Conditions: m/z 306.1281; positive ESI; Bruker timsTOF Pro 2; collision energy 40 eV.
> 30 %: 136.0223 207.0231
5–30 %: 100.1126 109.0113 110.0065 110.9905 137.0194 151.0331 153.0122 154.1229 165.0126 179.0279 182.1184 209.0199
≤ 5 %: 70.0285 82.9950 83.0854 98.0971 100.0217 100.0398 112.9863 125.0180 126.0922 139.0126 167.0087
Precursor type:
[M+H]+
Determine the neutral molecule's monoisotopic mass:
305.1198
Which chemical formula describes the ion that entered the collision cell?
C15H20N3O2S+
Identify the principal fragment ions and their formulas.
207.0231 C9H7N2O2S+; 179.0279 C8H7N2OS+; 165.0126 C7H5N2OS+; 154.1229 C9H16NO+; 153.0122 C6H5N2OS+; 151.0331 C7H7N2S+; 137.0194 C6H5N2S+; 100.1126 C6H14N+
Fragment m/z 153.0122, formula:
C6H5N2OS+
Neutral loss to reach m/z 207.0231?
C6H13N
Based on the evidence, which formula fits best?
C15H19N3O2S
Rings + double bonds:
8
Please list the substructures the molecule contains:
amide, thiophene
Name:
1-(azepan-1-yl)-3-[5-(thiophen-3-yl)-1,3,4-oxadiazol-2-yl]propan-1-one
Which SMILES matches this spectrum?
O=C(CCc1nnc(-c2ccsc2)o1)N1CCCCCC1
